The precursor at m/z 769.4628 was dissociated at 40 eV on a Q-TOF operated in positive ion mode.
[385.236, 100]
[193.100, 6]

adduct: [2M+H]+
neutral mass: 384.2274
formula: C20H28N6O2
smiles: Cc1ccc(N2CCCN(C(=O)c3cnn(C4CCOCC4)c3C)CC2)nn1
